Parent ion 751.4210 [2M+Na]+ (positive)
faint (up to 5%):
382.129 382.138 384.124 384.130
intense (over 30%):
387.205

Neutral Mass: 364.2151
Formula: C23H28N2O2
Instrument: Bruker timsTOF Pro 2
Collision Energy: 40 eV
Ccs: 273.2
